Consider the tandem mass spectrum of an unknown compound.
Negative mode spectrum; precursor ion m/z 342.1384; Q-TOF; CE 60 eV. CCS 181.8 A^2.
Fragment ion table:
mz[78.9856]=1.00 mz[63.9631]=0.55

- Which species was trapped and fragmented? [M+HCOO]-
- What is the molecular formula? C15H23NO3S
- Which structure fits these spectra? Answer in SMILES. CC(C)(CNC(=O)CCS(C)(=O)=O)Cc1ccccc1
